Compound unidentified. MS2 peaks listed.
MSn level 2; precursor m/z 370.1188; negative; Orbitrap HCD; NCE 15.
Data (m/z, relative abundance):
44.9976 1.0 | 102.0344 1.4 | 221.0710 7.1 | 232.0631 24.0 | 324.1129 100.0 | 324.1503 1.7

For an [M+HCOO]- ion, the uncharged species has mass 370.1188 - 44.9982 = 325.1206 Da.
Formula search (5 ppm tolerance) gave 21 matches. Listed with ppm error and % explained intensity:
C11H13F2N9O -1.6 ppm, 99%
C21H15N3O -2.8 ppm, 99%
C15H20ClF4N -4.4 ppm, 98%
Tied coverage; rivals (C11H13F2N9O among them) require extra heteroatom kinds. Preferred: C21H15N3O, -2.8 ppm, RDBE 16.
How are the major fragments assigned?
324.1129 C21H14N3O-, loss of formic acid from the adduct (CH2O2)
232.0631 C15H8N2O-, loss of C7H8NO2
221.0710 C14H9N2O-, loss of C8H7NO2
The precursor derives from 2-[(4-cyanobenzylidene)amino]-N-phenylbenzamide (C21H15N3O), SMILES N#Cc1ccc(C=Nc2ccccc2C(=O)Nc2ccccc2)cc1.
